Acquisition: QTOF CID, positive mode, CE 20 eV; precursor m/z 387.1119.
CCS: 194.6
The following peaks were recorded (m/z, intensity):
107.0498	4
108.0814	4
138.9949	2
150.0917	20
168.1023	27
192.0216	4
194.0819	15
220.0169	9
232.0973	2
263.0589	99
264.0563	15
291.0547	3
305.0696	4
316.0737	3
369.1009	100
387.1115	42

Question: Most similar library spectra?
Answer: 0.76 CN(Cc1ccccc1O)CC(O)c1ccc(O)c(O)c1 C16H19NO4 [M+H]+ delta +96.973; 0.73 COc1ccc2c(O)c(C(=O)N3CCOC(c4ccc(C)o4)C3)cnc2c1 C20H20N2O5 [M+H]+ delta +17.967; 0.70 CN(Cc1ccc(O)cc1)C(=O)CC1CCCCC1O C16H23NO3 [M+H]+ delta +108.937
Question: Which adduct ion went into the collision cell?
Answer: [M+H]+
Question: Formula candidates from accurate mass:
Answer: C14H24Cl2F4O3 (+2.0 ppm), C20H19ClN2O4 (+3.3 ppm), C11H12F2N10O4 (+9.1 ppm); 164 CHNOPSFCl formulas within 10 ppm
Question: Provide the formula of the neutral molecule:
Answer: C20H19ClN2O4
Question: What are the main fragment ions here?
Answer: 369.1009 C20H18ClN2O3+, 305.0696 C15H14ClN2O3+, 263.0589 C13H12ClN2O2+, 220.0169 C11H7ClNO2+, 194.0819 C10H12NO3+, 168.1023 C9H14NO2+, 150.0917 C9H12NO+, 107.0498 C7H7O+
Question: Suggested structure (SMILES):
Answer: Cc1ccc(C2CN(C(=O)Cc3coc(-c4ccc(Cl)cc4)n3)CCO2)o1
